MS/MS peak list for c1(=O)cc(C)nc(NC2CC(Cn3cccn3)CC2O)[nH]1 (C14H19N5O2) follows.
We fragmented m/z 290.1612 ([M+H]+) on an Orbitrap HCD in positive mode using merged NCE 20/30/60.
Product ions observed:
67.054 : 0.05
69.045 : 0.24
77.039 : 0.04
79.054 : 0.42
81.045 : 0.03
83.061 : 0.06
95.049 : 0.10
96.081 : 0.05
97.065 : 0.05
108.056 : 0.04
109.040 : 0.07
122.060 : 0.08
126.066 : 0.46
138.067 : 0.04
147.092 : 0.07
165.102 : 0.08
204.113 : 0.26
222.124 : 0.48
272.151 : 0.36
290.162 : 1.00
